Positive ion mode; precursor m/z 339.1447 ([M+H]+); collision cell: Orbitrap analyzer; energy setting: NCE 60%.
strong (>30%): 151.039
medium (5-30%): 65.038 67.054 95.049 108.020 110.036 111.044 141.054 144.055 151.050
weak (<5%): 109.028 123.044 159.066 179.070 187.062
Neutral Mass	338.1379
Precursor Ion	C18H19N4O3+
Fragments	187.062 C9H7N4O+; 179.070 C10H11O3+; 151.039 C8H7O3+; 144.055 C8H6N3+; 123.044 C7H7O2+; 95.049 C6H7O+
Formula	C18H18N4O3
Rdbe	12
Groups	amide; methoxy; benzene ring
Smiles	CCOc1ccc(C(=O)Nc2cccc(-c3ncn[nH]3)c2)cc1OC
